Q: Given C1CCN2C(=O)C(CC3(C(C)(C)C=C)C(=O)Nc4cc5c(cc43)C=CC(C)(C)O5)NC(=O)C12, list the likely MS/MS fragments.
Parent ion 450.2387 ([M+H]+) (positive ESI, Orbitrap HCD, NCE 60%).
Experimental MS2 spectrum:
70.0651;246 "C4H8N+",
112.0268;33 "C4H4N2O2+",
126.0788;27 "C6H10N2O+",
153.0661;54 "C7H9N2O2+",
154.0738;1000 "C7H10N2O2+",
200.0710;94 "C12H10NO2+",
212.0712;40 "C13H10NO2+",
228.1026;32 "C14H14NO2+"
